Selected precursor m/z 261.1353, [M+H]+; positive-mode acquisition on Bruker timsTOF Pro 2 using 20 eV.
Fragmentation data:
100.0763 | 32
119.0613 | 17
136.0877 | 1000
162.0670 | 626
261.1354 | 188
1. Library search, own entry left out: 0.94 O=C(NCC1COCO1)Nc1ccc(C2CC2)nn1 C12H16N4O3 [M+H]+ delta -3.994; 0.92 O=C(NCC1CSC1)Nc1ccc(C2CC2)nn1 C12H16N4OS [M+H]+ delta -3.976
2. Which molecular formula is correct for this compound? C13H16N4O2
3. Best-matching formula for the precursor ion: C13H17N4O2+
4. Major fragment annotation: 162.0670 C8H8N3O+; 136.0877 C7H10N3+; 100.0763 C5H10NO+
5. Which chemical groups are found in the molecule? alcohol; urea; alkyne
6. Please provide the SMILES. C#CCC(CO)NC(=O)Nc1ccc(C2CC2)nn1
